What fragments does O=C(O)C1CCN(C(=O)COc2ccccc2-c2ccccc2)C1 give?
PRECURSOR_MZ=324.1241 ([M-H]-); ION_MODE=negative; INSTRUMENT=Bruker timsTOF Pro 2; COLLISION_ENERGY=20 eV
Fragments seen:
> 30 %:
324.1242,169.0659,226.0875
5–30 %:
114.0556,222.1285,280.1328
≤ 5 %:
168.0826
Collision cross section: 192.3
